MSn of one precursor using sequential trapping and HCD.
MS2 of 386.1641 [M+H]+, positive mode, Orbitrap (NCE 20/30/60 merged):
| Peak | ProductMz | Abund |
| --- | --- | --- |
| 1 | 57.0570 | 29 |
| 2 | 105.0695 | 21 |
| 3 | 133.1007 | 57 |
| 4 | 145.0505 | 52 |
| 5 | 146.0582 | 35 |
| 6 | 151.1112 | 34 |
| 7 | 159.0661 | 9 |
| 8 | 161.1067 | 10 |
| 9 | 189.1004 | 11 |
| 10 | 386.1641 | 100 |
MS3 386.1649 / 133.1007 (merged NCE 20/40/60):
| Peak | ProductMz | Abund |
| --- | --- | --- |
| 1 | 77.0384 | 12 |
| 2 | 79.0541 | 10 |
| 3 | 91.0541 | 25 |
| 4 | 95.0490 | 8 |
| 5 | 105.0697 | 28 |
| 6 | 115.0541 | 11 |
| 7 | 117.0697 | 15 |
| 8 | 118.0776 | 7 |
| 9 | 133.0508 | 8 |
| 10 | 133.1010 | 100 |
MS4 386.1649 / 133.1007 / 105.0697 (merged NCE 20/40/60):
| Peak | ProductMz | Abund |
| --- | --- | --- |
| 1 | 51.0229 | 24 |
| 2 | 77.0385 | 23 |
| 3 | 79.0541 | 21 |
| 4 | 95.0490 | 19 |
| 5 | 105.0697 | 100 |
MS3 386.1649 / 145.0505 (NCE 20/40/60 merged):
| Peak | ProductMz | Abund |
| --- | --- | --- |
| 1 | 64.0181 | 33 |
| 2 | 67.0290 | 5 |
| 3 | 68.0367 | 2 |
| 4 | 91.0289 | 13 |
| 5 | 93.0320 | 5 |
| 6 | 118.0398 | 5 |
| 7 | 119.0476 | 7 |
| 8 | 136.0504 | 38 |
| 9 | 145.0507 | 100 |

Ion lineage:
C19H24N5O2S+, minus C9H11N5O2S gives C10H13+, minus C2H4 gives C8H9+
C19H24N5O2S+, minus C12H19NO2S gives C7H5N4+
Formula	C19H23N5O2S
Smiles	Cc1cc(C)c(C)c(S(=O)(=O)N(C)C2CN(c3nccnc3C#N)C2)c1C
